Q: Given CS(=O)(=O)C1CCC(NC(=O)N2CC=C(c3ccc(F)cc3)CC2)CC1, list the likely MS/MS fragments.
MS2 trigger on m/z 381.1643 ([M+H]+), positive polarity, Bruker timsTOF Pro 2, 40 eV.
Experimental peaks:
81.0009 (rel. 2) 81.0704 (rel. 9) 127.0547 (rel. 4) 133.0454 (rel. 5) 135.0609 (rel. 5) 141.0703 (rel. 3) 145.0457 (rel. 4) 146.0532 (rel. 57) 147.0606 (rel. 55) 159.0606 (rel. 4) 161.0765 (rel. 100) 175.0560 (rel. 49) 176.0872 (rel. 5) 178.1034 (rel. 2) 204.0825 (rel. 31)
CCS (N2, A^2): 195.2
